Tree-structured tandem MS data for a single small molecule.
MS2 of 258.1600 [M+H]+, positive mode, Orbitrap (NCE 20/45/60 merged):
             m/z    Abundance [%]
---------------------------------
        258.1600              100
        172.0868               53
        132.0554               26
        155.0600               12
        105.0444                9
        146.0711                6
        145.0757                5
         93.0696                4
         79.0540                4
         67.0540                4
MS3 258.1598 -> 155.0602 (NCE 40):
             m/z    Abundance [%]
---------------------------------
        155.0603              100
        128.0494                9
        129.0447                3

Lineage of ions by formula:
C15H20N3O+ -(C5H13NO)-> C10H7N2+
Q: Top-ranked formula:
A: C15H19N3O
Q: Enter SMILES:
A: N#Cc1cccnc1N1CCCC1C1CCCOC1
